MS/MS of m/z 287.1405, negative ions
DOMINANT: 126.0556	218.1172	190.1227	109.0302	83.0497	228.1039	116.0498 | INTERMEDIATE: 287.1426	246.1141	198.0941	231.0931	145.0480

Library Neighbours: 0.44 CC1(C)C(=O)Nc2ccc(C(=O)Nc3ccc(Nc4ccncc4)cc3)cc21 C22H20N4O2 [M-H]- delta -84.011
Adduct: [M-H]-
Formula: C16H20N2O3
Smiles: C(=O)(NCc1ccccc1CO)C(C)c1c(C)noc1C
Instrument: Bruker timsTOF Pro 2
Collision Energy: 20/40/60 eV combined
Ccs: 168.8
